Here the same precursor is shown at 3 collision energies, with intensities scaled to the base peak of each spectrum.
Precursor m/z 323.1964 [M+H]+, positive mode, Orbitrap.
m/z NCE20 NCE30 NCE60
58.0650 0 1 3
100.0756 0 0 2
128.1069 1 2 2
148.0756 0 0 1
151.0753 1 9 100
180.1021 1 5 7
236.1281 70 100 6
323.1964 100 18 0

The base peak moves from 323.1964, C17H27N2O4+, at the lowest energy to 151.0753, C9H11O2+, at the highest.
Q: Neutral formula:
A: C17H26N2O4
Q: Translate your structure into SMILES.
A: COc1ccc(CC(=O)NCCCN2CCOCC2)cc1OC
